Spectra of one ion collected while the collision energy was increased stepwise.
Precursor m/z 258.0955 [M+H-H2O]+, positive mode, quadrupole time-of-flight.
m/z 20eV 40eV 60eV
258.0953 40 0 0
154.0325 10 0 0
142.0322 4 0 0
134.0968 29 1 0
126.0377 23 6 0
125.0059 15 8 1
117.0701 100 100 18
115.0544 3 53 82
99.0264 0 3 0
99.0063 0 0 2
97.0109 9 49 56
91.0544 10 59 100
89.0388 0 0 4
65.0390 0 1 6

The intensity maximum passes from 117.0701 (C9H9+) at low energy to 91.0544 (C7H7+) at high energy.
1. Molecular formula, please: C15H17NO2S
2. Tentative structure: O=C(Cc1cccs1)NCC(O)Cc1ccccc1
